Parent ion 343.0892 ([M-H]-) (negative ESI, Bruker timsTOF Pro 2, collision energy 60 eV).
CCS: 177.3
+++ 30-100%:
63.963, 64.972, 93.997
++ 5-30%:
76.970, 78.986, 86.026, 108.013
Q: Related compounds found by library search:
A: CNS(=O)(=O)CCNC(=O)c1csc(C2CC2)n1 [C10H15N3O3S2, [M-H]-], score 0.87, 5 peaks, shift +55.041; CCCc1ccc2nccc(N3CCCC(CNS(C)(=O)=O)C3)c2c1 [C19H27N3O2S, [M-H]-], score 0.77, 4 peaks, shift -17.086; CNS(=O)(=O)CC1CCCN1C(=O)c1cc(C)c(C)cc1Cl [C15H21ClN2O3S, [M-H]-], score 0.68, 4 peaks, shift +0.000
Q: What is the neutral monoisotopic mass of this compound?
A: 344.0961
Q: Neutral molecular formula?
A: C15H21ClN2O3S
Q: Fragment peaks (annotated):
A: 108.013 C2H6NO2S-; 93.997 CH4NO2S-; 78.986 CH3O2S-; 76.970 CHO2S-; 64.972 HO2S-; 63.963 O2S-
Q: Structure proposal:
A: c1(Cl)ccccc1CN(C(=O)CS(=O)(=O)NC)C1CCCC1
